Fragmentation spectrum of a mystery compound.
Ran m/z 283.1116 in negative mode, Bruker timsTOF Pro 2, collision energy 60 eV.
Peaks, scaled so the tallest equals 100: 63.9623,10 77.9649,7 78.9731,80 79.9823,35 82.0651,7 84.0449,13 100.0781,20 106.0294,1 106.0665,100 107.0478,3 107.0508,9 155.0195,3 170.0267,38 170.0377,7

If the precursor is [M-H]-, then M = 283.1116 + 1.0073 = 284.1189 Da.
There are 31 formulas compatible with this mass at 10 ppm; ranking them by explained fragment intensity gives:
C13H20N2O3S -2.1 ppm, 97%
C7H21N6O2PS +1.6 ppm, 76%
C9H19F2N4O2P -8.8 ppm, 70%
C16H16N2O3 +9.8 ppm, 59%
Fragment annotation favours C13H20N2O3S, with a -2.1 ppm error and RDBE of 5.
Assign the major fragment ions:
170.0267 C7H8NO2S-, loss of C6H11NO
100.0781 C5H10NO-, loss of C8H9NO2S
84.0449 C4H6NO-, loss of C9H13NO2S
79.9823 H2NO2S-, loss of C13H17NO
78.9731 HNO2S-, loss of C13H18NO
77.9649 NO2S-, loss of C13H19NO
63.9623 O2S-, loss of C13H19N2O
Which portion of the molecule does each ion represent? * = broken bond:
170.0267 *NS(=O)(=O)c1ccc(C)cc1
100.0781 *CC(=O)NC(C)C
84.0449 *C(=O)NC(C)C
79.9823 *NS(*)(=O)=O
ID: Cc1ccc(S(=O)(=O)NCCC(=O)NC(C)C)cc1  FORMULA: C13H20N2O3S
